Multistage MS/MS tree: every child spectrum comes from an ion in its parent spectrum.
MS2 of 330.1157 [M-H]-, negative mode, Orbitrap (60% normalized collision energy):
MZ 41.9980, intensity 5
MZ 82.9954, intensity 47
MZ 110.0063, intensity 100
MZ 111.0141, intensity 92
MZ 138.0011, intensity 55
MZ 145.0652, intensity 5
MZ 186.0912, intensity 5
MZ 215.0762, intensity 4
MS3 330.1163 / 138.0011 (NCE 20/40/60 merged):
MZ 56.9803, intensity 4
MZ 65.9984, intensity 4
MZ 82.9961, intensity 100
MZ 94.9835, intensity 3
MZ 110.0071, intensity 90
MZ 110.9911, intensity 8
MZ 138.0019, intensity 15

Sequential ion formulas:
C18H20NO3S-, minus C12H16O2 gives C6H4NOS-
Formula	C18H21NO3S
Smiles	CCOC(=O)c1sc(NC(=O)Cc2ccc(C)c(C)c2)cc1C
